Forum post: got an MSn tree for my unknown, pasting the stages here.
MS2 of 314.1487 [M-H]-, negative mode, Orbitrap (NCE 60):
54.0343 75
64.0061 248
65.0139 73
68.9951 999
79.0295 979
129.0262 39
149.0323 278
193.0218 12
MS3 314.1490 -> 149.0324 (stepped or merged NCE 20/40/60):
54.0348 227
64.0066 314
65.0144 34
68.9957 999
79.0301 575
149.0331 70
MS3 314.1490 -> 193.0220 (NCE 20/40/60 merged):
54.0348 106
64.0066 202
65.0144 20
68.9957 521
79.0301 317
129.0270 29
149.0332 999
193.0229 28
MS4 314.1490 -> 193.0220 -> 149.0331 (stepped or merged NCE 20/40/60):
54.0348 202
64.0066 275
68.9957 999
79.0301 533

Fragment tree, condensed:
C15H19F3N3O- -(C10H15NO)-> C5H4F3N2-
Question: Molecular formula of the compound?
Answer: C15H20F3N3O
Question: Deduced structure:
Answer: CC(NC(=O)c1cc(C(F)(F)F)nn1C)C1CC2CCC1C2
